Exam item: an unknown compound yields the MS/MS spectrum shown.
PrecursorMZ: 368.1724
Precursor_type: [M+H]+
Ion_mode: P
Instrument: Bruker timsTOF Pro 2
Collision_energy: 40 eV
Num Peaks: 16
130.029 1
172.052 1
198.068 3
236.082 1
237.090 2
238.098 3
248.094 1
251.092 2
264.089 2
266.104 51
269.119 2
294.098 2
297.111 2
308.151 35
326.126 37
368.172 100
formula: C19H21N5O3
smiles: CCCn1nc(-c2nnc3n2CCC(C(=O)OC)C3)c2ccccc2c1=O
